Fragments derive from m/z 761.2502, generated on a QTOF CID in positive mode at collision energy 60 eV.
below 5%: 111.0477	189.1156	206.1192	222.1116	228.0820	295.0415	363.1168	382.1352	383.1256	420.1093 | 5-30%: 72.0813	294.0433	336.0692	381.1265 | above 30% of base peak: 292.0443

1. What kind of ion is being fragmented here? [2M+H]+
2. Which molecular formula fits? C18H21FN2O4S
3. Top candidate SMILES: c1(C)ccc(S(=O)(=O)Nc2ccc(F)cc2)cc1C(=O)N(CC)CCO
